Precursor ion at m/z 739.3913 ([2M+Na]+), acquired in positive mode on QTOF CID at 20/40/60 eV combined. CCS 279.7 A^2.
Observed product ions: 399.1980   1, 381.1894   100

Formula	C19H26N4O3
Fragments	381.1894 C19H26N4NaO3+
Rdbe	9
